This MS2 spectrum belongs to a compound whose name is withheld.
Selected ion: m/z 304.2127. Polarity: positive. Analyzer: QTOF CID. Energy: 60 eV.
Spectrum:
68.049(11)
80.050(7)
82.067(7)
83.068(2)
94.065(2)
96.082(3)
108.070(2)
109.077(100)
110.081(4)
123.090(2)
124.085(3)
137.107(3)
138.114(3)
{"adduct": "[M+H]+", "formula": "C16H25N5O", "smiles": "CCn1nc(C)c(CNc2nnc(C3CCCCC3)o2)c1C"}
